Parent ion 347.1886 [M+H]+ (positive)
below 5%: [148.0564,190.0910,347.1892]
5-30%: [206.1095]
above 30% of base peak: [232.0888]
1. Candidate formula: C18H23FN4O2
2. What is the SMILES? CC(NC(=O)NCc1ccc(-n2ccnc2C)c(F)c1)C1CCCO1
3. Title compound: 1-{[3-fluoro-4-(2-methyl-1H-imidazol-1-yl)phenyl]methyl}-3-[1-(oxolan-2-yl)ethyl]urea
4. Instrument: Bruker timsTOF Pro 2
5. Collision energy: 40 eV
6. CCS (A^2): 190.4
